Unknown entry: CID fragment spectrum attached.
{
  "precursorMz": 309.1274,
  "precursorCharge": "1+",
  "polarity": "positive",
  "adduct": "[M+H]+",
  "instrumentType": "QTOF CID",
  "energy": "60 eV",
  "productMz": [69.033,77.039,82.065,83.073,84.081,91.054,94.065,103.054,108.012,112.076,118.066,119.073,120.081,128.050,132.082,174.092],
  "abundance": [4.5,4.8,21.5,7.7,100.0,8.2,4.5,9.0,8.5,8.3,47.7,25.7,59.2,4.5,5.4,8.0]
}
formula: C15H20N2O3S
groups: amide, sulfonamide, benzene ring, piperidine
smiles: CS(=O)(=O)N1CCC(C(=O)N2CCc3ccccc32)CC1
